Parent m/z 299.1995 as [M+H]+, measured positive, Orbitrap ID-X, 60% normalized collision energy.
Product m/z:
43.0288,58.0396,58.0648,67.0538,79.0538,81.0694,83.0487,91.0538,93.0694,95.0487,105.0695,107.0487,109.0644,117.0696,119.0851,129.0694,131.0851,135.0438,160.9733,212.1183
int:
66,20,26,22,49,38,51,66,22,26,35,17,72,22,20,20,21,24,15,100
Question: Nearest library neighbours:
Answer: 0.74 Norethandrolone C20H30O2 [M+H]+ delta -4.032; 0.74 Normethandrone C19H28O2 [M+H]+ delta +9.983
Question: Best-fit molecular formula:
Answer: C20H26O2
Question: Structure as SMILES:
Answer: C#CC1(O)CCC2C3CCC4=CC(=O)CCC4C3CCC21C
Question: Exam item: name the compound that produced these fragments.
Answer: norethindrone
